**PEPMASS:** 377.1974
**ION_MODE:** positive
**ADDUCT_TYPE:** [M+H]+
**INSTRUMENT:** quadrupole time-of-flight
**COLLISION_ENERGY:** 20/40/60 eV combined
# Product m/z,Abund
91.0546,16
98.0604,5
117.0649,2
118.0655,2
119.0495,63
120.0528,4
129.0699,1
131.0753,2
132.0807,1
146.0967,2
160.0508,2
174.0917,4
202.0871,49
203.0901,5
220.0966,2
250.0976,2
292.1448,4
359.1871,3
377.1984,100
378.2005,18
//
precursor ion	C22H25N4O2+
diagnostic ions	91.0546 = benzyl/tropylium
formula	C22H24N4O2
smiles	CCCn1c(NC(=O)c2cccc(CN3CCCC3=O)c2)nc2ccccc21
